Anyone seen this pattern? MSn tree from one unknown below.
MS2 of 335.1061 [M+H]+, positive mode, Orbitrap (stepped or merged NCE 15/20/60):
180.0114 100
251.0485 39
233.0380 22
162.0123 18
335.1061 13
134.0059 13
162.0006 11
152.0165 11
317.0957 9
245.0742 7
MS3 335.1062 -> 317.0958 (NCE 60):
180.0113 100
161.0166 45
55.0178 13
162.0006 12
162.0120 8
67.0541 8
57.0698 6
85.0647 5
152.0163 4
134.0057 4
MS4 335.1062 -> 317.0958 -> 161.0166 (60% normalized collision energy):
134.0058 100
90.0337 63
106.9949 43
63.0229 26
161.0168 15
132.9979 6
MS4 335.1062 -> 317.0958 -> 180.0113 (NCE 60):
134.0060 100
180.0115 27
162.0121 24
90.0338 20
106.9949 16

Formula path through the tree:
C16H19N2O4S+ -(H2O)-> C16H17N2O3S+ -(C8H12O3)-> C8H5N2S+
1. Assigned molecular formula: C16H18N2O4S
2. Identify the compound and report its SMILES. O=C(O)CCN(C(=O)c1cccc2scnc12)C1CCOCC1
